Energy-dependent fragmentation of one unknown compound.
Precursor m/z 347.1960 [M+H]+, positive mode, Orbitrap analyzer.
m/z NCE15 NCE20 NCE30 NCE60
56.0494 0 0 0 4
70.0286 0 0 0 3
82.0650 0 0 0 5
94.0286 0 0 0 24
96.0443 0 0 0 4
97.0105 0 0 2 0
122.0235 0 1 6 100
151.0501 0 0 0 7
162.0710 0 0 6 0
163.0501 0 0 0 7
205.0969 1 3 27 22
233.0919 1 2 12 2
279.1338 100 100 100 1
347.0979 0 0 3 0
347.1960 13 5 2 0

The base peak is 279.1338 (C14H19N2O4+) when the collision energy is low and 122.0235 (C6H4NO2+) when it is high.
Annotate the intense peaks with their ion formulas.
279.1338 C14H19N2O4+; 233.0919 C12H13N2O3+; 205.0969 C11H13N2O2+; 122.0235 C6H4NO2+; 94.0286 C5H4NO+
Chemical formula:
C19H26N2O4
Resolved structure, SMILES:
CCOC(=O)C1CCN(C(=O)c2ccnc(OC3CCCC3)c2)CC1
